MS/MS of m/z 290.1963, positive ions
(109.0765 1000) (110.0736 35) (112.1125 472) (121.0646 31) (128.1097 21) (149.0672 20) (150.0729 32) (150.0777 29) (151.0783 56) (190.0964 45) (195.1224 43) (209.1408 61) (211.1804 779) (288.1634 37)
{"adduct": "[M+H]+", "neutral_mass": "289.1903", "candidate_formulas": "C14H27NO5 (+0.3 ppm), C15H31NS2 (-2.7 ppm), C15H23N5O (-4.3 ppm); 9 CHNOPSFCl formulas within 10 ppm", "formula": "C15H23N5O", "fragments": "190.0964 C10H12N3O+; 110.0736 C5H8N3+; 109.0765 C6H9N2+", "rdbe": "7", "name": "(2R,3S)-N-[(1,3-dimethyl-1H-pyrazol-4-yl)methyl]-2-(1-methyl-1H-pyrazol-4-yl)oxan-3-amine", "smiles": "Cc1nn(C)cc1CNC1CCCOC1c1cnn(C)c1", "instrument": "Bruker timsTOF Pro 2", "collision_energy": "20 eV", "ccs": "171.9"}
